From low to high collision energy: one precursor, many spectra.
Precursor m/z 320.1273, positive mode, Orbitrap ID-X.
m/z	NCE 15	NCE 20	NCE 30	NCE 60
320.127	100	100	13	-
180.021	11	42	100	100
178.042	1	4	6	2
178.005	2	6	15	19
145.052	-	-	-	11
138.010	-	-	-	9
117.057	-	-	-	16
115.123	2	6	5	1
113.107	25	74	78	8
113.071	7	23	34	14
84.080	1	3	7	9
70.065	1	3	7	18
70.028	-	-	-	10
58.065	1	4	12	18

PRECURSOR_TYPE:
[M+H]+
MS2 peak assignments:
113.107 C6H13N2+, 113.071 C5H9N2O+, 70.065 C4H8N+, 58.065 C3H8N+
Determine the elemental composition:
C15H18ClN5O
Identity:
1-[1-(3-chlorophenyl)-1H-1,2,3-triazole-4-carbonyl]-4-methyl-1,4-diazepane
Putative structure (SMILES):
CN1CCCN(C(=O)c2cn(-c3cccc(Cl)c3)nn2)CC1
